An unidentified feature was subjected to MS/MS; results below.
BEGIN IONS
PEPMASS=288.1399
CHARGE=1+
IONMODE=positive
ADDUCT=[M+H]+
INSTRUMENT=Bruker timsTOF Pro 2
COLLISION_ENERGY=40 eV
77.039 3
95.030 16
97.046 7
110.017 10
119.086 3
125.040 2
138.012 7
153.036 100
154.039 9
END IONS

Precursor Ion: C17H19FNO2+
Formula: C17H18FNO2
Rdbe: 9
Smiles: COc1ccc(F)cc1C(=O)Nc1c(C)cc(C)cc1C
